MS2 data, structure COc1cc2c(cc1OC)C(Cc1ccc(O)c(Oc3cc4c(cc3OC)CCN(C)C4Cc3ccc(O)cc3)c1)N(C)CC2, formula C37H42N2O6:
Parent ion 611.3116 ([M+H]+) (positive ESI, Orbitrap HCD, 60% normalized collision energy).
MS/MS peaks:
peak 206.1179 I=100
peak 107.0491 I=25
peak 176.1073 I=14
peak 190.0864 I=13
peak 191.0942 I=11
peak 174.0917 I=11
peak 189.0912 I=10
peak 158.0726 I=8
